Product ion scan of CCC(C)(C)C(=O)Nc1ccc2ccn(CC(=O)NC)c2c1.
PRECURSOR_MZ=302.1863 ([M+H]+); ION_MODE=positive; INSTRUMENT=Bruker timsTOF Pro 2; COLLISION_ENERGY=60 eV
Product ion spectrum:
Large [30-100%]: 128.050 145.077
Medium [5-30%]: 91.054 101.039 117.058 118.065 132.069 144.069
Small [0-5%]: 71.086 131.060 143.061 146.061 181.077 199.088 243.150
